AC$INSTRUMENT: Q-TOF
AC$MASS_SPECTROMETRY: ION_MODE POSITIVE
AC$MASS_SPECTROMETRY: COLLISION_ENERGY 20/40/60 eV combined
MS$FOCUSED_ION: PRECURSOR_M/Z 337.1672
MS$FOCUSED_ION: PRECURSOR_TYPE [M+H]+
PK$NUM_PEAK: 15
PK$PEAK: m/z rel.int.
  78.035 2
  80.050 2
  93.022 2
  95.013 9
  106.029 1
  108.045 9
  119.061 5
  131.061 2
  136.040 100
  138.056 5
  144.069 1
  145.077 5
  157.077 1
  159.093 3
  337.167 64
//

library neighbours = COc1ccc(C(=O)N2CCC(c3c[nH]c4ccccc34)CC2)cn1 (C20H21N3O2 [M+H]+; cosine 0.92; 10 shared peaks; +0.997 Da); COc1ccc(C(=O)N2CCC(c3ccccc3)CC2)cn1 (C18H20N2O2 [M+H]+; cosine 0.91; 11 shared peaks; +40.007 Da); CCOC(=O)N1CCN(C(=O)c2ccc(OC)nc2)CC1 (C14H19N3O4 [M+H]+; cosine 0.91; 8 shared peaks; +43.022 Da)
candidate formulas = C19H20N4O2 (+3.9 ppm), C11H24N6O4S (+5.8 ppm), C16H24N4O2S (-6.2 ppm); 41 CHNOPSFCl formulas within 10 ppm
formula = C19H20N4O2
fragments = 145.077 C9H9N2+; 138.056 C7H8NO2+; 136.040 C7H6NO2+; 119.061 C7H7N2+; 108.045 C6H6NO+
groups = amide, methoxy, pyridine, piperidine
name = 2-methoxy-5-(4-{1H-pyrrolo[2,3-b]pyridin-3-yl}piperidine-1-carbonyl)pyridine
smiles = COc1ccc(C(=O)N2CCC(c3c[nH]c4ncccc34)CC2)cn1
